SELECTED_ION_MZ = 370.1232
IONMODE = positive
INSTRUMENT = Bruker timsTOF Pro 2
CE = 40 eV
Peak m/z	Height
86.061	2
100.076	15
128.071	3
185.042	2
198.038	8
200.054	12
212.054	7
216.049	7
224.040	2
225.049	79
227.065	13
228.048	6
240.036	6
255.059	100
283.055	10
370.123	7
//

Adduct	[M+H]+
Formula	C19H19N3O3S
Fragments	283.055 C15H11N2O2S+, 255.059 C14H11N2OS+, 240.036 C13H8N2OS+, 227.065 C13H11N2S+, 225.049 C13H9N2S+, 100.076 C5H10NO+
Smiles	c1(-c2csc3ncnc(OCC(=O)N4CCOCC4)c23)ccc(C)cc1
Name	2-{[5-(4-methylphenyl)thieno[2,3-d]pyrimidin-4-yl]oxy}-1-(morpholin-4-yl)ethan-1-one
